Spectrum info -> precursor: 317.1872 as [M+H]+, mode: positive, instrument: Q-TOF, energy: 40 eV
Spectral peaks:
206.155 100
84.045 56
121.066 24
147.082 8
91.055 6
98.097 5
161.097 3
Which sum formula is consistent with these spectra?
C18H24N2O3
Which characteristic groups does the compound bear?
amide, lactam, methoxy, benzene ring, piperidine
Deduced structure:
COc1ccccc1CC1CCN(C(=O)C2CCC(=O)N2)CC1
